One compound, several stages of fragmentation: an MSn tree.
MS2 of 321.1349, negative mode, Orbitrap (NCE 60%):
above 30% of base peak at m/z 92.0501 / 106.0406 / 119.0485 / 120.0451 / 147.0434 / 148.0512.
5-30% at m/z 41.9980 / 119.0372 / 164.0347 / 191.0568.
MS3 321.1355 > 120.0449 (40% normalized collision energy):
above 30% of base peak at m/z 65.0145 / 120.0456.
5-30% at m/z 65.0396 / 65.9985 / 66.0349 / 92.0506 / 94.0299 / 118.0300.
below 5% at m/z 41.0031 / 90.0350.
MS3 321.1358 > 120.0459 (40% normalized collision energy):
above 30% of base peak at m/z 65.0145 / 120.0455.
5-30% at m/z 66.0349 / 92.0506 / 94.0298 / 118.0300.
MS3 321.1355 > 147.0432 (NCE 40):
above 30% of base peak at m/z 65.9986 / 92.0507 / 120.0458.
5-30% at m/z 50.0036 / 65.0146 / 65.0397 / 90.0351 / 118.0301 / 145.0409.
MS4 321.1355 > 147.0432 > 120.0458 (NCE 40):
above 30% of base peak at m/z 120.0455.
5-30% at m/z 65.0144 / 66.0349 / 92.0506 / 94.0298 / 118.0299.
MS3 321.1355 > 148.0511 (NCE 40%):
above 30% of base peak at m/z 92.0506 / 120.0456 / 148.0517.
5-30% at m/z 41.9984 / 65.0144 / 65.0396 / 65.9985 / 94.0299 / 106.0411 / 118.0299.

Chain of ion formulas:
C18H17N4O2- -(C11H12NO)-> C7H5N3O-
C18H17N4O2- -(C11H11NO)-> C7H6N3O-
Q: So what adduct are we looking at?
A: [M-H]-
Q: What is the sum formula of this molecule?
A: C18H18N4O2
Q: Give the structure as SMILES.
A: Cc1cc2[nH]c(=O)c(C(=O)N3CCC(c4ccccc4)C3)cn2n1
